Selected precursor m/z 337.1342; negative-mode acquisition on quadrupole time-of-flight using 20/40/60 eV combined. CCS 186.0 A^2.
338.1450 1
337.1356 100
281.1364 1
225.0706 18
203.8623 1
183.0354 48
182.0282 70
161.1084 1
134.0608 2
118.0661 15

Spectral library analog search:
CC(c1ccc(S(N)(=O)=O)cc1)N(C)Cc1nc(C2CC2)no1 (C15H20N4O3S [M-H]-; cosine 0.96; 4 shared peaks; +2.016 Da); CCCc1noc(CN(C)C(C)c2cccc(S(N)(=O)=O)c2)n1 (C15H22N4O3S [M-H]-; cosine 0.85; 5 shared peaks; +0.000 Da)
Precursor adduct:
[M-H]-
What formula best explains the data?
C15H22N4O3S
Candidate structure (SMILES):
CCCc1noc(CN(C)C(C)c2ccc(S(N)(=O)=O)cc2)n1
